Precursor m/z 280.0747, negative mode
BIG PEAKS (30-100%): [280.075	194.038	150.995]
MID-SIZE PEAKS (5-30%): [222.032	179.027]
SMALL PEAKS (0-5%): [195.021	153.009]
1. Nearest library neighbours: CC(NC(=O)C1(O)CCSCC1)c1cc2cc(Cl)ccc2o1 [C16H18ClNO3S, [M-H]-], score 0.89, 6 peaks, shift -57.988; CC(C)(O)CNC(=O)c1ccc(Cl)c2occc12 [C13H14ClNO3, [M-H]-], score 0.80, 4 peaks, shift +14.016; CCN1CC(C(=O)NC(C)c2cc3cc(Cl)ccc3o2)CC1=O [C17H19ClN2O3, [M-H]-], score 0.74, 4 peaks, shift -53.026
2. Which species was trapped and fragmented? [M-H]-
3. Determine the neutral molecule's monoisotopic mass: 281.0819
4. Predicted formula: C14H16ClNO3
5. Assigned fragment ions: 222.032 C11H9ClNO2-, 194.038 C10H9ClNO-, 179.027 C10H8ClO-, 150.995 C8H4ClO-
6. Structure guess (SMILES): CC(NC(=O)C(C)(C)O)c1cc2cc(Cl)ccc2o1
7. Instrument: Bruker timsTOF Pro 2
8. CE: 20 eV
9. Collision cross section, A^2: 167.9
